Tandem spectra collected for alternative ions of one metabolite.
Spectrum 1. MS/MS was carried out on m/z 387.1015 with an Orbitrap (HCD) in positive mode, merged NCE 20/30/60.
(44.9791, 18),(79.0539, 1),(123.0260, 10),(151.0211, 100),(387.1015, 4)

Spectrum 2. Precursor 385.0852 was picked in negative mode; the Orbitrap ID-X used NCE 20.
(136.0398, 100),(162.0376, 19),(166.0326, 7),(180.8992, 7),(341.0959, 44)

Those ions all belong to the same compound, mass 386.0942 from 387.1015 as [M+H]+; 386.0925 from 385.0852 as [M-H]-.
1. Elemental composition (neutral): C19H18N2O5S
2. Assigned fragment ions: from the [M+H]+ precursor, 151.0211 C8H7OS+; 123.0260 C7H7S+; 44.9791 CHS+
3. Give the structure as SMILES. CSc1ccccc1C(=O)NCC1CN(c2ccc3c(c2)OCO3)C(=O)O1
